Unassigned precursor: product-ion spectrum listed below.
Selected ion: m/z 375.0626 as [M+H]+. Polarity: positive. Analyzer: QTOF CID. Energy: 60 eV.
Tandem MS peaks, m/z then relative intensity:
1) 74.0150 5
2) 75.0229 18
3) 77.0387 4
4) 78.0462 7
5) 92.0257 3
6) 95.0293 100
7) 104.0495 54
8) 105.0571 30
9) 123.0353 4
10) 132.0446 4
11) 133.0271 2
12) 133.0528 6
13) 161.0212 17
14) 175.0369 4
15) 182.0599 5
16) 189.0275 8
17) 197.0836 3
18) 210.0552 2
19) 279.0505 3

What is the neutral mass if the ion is [M+H]+? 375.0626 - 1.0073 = 374.0553 Da.
Formula: C15H13F3N2O4S, +1.4 ppm, RDBE 9 (one of 185 candidates at 10 ppm).
Peak-by-peak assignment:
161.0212 C7H4F3O+, loss of C8H10N2O3S
105.0571 C7H7N+, loss of C8H7F3NO4S
104.0495 C7H6N+, loss of C8H8F3NO4S
78.0462 C6H6+, loss of C9H8F3N2O4S
75.0229 C6H3+, loss of C9H11F3N2O4S
Fragment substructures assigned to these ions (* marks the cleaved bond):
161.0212 *c1ccc(OC(F)(F)F)cc1
105.0571 *c1ccccc1N(*)C
104.0495 *c1ccccc1N(*)C
Identified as CN(c1ccccc1C(N)=O)S(=O)(=O)c1ccc(OC(F)(F)F)cc1 (molecular formula C15H13F3N2O4S).
